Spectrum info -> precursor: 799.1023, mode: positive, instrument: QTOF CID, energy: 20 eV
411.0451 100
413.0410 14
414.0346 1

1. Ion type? [2M+Na]+
2. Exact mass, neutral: 388.0551
3. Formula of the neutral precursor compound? C18H16N2O4S2
